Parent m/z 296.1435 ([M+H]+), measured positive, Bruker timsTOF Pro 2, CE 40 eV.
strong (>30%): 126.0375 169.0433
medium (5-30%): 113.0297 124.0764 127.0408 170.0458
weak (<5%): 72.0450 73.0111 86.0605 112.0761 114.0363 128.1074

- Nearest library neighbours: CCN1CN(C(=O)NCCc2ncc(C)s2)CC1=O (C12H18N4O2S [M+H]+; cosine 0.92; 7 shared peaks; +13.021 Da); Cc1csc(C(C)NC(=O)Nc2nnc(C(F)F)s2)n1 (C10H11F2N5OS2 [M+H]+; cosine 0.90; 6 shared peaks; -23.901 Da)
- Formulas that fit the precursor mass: C22H17N (+0.4 ppm), C9H16F3N7O (-2.1 ppm), C14H21N3O2S (+2.6 ppm), C13H23ClFNO3 (+4.0 ppm), C15H22NO3P (+8.4 ppm); 22 CHNOPSFCl formulas within 10 ppm
- Formula: C14H21N3O2S
- Which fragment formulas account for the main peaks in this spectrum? 169.0433 C7H9N2OS+; 126.0375 C6H8NS+; 113.0297 C5H7NS+
- RDBE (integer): 6
- Tentative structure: Cc1csc(CCNC(=O)N2CCOCC2C2CC2)n1
